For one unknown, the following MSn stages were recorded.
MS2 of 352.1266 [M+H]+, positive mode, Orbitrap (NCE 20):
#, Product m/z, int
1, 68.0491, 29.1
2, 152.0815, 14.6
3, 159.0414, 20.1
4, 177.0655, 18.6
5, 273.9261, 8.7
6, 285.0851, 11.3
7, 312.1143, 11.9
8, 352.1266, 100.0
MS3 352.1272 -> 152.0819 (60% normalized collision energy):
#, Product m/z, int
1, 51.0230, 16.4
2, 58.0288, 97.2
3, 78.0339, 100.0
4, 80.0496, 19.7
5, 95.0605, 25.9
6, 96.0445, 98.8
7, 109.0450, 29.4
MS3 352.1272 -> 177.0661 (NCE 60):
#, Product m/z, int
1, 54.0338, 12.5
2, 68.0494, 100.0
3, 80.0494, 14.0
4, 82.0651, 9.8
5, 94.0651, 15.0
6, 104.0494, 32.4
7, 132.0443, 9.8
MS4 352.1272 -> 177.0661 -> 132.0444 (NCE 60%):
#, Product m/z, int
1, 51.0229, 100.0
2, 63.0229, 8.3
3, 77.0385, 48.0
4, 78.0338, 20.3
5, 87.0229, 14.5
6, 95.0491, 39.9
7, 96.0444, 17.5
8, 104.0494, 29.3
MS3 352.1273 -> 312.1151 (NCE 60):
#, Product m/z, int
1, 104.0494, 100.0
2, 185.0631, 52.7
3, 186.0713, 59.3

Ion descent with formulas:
C17H17F3N3O2+ -(C10H7F3O)-> C7H10N3O+
C17H17F3N3O2+ -(C8H8F3N)-> C9H9N2O2+ -(CH3NO)-> C8H6NO+
C17H17F3N3O2+ -(F2H2)-> C17H15FN3O2+
formula: C17H16F3N3O2
smiles: O=C(NCc1cccc(C(F)(F)F)c1)c1ncoc1C1C2CNC1C2
